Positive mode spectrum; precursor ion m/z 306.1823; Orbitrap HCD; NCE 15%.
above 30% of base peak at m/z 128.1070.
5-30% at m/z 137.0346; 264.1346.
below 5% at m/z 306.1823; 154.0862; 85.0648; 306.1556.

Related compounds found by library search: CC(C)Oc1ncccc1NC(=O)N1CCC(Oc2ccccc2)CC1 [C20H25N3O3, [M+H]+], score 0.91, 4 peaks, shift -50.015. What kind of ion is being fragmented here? [M+H]+. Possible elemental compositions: C13H24FN3O4 (-0.2 ppm), C16H23N3O3 (+3.5 ppm), C14H25F2N3S (+4.3 ppm); 7 CHNOPSFCl formulas within 5 ppm. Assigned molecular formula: C16H23N3O3. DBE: 7. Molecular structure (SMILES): CC(C)Oc1ncccc1NC(=O)N1CCOCC2(CC2)C1.
